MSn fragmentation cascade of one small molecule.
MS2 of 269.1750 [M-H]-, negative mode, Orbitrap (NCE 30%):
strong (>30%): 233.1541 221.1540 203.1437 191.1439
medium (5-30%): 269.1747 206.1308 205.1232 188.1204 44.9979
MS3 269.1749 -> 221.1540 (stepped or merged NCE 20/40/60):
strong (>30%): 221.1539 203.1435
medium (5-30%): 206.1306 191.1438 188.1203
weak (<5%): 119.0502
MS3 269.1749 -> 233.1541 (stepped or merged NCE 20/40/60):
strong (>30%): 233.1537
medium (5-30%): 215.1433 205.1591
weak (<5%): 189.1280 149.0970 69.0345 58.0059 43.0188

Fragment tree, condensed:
C15H25O4- -(CH4O2)-> C14H21O2-
C15H25O4- -(H4O2)-> C15H21O2-
formula: C15H26O4
class: Organic oxygen compounds > Organooxygen compounds > Alcohols and polyols
np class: Terpenoids; Sesquiterpenoids
smiles: CC1(C)CCCC2(C)C1C(O)C=C(CO)C2(O)CO
name: 12-Hydroxy-6-epi-albrassitriol
main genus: Aspergillus
